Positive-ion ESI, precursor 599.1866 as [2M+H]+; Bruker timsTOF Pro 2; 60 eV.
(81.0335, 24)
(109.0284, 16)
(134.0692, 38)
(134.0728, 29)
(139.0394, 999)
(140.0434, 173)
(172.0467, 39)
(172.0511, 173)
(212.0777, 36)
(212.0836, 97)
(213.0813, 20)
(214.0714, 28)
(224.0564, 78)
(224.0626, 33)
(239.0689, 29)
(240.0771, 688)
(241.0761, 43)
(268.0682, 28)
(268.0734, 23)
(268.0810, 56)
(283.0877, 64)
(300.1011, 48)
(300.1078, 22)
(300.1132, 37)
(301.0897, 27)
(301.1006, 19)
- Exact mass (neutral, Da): 299.0906
- Formula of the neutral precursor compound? C15H13N3O4
- Assign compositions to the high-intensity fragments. 240.0771 C13H10N3O2+, 212.0836 C12H10N3O+, 139.0394 C7H7O3+
- Structure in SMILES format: COC(=O)Cc1occc1C(=O)Nc1ccc2[nH]ncc2c1
